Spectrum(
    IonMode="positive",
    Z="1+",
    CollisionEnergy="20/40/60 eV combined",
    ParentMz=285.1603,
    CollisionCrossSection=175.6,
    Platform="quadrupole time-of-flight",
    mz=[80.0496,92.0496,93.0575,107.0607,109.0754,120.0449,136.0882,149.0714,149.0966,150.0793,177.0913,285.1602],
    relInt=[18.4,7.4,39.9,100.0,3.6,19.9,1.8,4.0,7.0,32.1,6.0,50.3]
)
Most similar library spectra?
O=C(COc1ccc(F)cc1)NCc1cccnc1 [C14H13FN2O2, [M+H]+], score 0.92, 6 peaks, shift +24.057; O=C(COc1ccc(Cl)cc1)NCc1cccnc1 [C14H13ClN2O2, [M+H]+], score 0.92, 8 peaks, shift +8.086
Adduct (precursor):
[M+H]+
What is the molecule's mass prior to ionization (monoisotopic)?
284.1525
Molecular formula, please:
C17H20N2O2
Identify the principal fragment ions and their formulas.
150.0793 C8H10N2O+, 120.0449 C7H6NO+, 107.0607 C6H7N2+, 93.0575 C6H7N+, 80.0496 C5H6N+
Degrees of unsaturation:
9
Connectivity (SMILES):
Cc1cc(C)c(OCC(=O)NCc2cccnc2)c(C)c1
